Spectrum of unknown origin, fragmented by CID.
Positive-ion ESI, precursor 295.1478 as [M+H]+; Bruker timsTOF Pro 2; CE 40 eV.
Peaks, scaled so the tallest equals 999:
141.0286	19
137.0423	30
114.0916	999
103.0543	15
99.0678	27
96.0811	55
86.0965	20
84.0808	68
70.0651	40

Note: [M+H]+ assumed; M = 295.1478 - 1.0073 = 294.1405 Da.
Elemental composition C15H22N2O2S (+1.1 ppm, RDBE 6), picked from 25 formulas within 10 ppm.
Formulas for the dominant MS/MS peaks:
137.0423 C8H9S+, loss of C7H14N2O2
114.0916 C6H12NO+, loss of C9H11NOS
96.0811 C6H10N+, loss of C9H13NO2S
84.0808 C5H10N+, loss of C10H13NO2S
70.0651 C4H8N+, loss of C11H15NO2S; pyrrolinium (proline/pyrrolidine immonium)
Fragment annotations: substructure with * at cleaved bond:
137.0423 *CCCC(*)c1cccs1
114.0916 *CN1CCOC(C)C1
70.0651 *C1CCCN1*
These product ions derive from CC1CN(CC(=O)N2CCCC2c2cccs2)CCO1, molecular formula C15H22N2O2S.
The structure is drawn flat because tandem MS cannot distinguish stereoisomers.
